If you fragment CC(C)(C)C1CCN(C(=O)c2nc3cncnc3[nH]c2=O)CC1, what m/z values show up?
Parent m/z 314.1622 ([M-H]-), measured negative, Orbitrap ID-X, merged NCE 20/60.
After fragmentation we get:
119.0360 11 C5H3N4-
120.0201 2
132.0438 5 C6H4N4-
147.0309 21 C6H3N4O-
160.0387 17
188.0573 3 C8H6N5O-
286.1670 3 C15H20N5O-
314.1621 100 C16H20N5O2-
